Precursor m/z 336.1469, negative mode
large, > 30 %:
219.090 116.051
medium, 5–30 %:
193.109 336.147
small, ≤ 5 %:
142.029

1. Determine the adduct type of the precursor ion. [M-H]-
2. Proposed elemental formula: C18H19N5O2
3. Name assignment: 2-(3-cyanophenyl)-N-[(3S,4S)-3-[(pyrimidin-4-yl)amino]oxan-4-yl]acetamide
4. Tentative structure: N#Cc1cccc(CC(=O)NC2CCOCC2Nc2ccncn2)c1
5. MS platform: Bruker timsTOF Pro 2
6. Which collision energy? 20 eV
7. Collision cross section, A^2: 183.3
